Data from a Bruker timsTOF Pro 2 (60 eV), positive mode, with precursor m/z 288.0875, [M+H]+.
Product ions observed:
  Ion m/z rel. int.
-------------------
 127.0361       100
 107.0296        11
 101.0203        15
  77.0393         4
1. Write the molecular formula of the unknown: C13H15F2NO2S
2. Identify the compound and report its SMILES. O=S(=O)(Cc1c(F)cccc1F)N1CC2CCC1C2
